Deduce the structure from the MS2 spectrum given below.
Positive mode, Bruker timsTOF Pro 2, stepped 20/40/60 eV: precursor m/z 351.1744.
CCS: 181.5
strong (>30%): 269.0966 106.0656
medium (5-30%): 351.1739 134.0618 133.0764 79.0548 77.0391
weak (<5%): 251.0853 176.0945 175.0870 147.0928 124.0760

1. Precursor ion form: [M+H]+
2. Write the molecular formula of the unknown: C18H26N2O3S
3. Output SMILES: C1CCC(N(C(=O)c2cc(CC)ccn2)C2CCS(=O)(=O)C2)CC1
